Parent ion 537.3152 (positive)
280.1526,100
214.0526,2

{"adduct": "[2M+Na]+", "neutral_mass": "257.1627", "formula": "C13H23NO4", "precursor_ion": "C26H46N2NaO8+", "instrument": "Bruker timsTOF Pro 2", "collision_energy": "40 eV", "ccs": "225.3"}
